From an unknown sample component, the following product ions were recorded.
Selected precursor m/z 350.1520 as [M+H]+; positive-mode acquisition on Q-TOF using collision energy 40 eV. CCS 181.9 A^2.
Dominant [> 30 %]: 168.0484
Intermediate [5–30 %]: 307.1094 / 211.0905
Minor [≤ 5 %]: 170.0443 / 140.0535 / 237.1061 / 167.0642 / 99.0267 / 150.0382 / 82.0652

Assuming [M+H]+, what neutral mass results? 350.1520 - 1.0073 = 349.1447 Da.
Taking C15H22F3N3OS from the 63 candidates at 10 ppm (+3.3 ppm error, RDBE 5).
The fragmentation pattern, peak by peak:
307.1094 C13H18F3N2OS+, loss of C2H5N
237.1061 C12H17N2OS+, loss of C3H6F3N
211.0905 C10H15N2OS+, loss of C5H8F3N
168.0484 C8H10NOS+, loss of C7H13F3N2
Substructure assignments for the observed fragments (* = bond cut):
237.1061 *CCN(CC*)C(=O)c1csc(CC(C)C)n1
168.0484 *C(=O)c1csc(CC(C)C)n1
The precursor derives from 1-[2-(2-methylpropyl)-1,3-thiazole-4-carbonyl]-4-(1,1,1-trifluoropropan-2-yl)piperazine (C15H22F3N3OS), SMILES CC(C)Cc1nc(C(=O)N2CCN(C(C)C(F)(F)F)CC2)cs1.
